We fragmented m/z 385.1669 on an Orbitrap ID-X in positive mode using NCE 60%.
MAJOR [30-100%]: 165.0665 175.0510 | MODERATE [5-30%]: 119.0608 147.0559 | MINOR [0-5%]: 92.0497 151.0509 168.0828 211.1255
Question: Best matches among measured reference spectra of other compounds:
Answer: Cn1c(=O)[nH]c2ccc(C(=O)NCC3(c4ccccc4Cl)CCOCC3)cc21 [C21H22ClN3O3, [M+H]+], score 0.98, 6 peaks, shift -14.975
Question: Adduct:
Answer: [M+H]+
Question: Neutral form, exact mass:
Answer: 384.1598
Question: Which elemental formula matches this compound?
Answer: C20H21FN4O3
Question: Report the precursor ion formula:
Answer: C20H22FN4O3+
Question: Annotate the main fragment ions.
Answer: 119.0608 C7H7N2+
Question: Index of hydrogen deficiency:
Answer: 12
Question: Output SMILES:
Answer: COc1cc(F)ccc1N1CCN(C(=O)c2ccc3[nH]c(=O)n(C)c3c2)CC1
Question: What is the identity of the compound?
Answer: 6-[4-(4-fluoro-2-methoxyphenyl)piperazine-1-carbonyl]-1-methyl-2,3-dihydro-1H-1,3-benzodiazol-2-one
